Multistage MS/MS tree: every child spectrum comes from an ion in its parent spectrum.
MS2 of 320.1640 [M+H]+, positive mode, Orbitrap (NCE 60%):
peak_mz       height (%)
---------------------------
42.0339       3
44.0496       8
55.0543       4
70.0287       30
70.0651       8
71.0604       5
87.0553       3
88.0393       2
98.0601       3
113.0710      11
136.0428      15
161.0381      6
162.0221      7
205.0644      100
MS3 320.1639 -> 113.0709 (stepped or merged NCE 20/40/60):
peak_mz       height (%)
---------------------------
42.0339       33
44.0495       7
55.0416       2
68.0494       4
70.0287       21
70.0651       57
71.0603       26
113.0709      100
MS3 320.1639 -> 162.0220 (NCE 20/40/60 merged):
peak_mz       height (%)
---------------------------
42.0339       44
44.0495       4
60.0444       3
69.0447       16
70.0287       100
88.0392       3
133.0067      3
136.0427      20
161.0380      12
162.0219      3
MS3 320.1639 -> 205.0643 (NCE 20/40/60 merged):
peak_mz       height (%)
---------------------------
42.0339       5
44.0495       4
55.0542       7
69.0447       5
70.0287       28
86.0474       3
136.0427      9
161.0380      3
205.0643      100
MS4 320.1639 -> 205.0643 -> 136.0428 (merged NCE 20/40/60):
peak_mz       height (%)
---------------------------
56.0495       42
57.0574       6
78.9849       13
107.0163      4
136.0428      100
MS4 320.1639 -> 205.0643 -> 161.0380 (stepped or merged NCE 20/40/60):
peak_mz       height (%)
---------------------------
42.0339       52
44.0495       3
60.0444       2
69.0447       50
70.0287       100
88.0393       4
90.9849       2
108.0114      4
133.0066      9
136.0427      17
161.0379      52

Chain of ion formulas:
C13H26N3O4S+ -(C8H17NO3S)-> C5H9N2O+
C13H26N3O4S+ -(C8H18N2O)-> C5H8NO3S+
C13H26N3O4S+ -(C6H13NO)-> C7H13N2O3S+ -(C3H3NO)-> C4H10NO2S+
C13H26N3O4S+ -(C6H13NO)-> C7H13N2O3S+ -(C2H4O)-> C5H9N2O2S+
1. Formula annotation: C13H25N3O4S
2. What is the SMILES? CC1(C)COCCN1CCNC(=O)N1CCS(=O)(=O)CC1
